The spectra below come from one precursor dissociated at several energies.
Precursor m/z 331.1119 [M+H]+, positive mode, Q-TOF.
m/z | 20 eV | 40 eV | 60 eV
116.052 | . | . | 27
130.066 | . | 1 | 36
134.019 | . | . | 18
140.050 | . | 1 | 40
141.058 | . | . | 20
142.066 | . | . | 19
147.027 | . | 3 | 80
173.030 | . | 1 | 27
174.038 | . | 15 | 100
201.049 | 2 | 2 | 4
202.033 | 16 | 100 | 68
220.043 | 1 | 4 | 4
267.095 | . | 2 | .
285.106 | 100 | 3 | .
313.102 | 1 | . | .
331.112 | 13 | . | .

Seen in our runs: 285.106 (C16H17N2OS+) tops the low-energy scan, 174.038 (C10H8NS+) tops the high-energy scan.
Question: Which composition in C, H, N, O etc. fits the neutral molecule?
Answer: C17H18N2O3S
Question: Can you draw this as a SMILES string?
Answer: Cc1ccccc1-c1nc(C(=O)NC2(C(=O)O)CCCC2)cs1
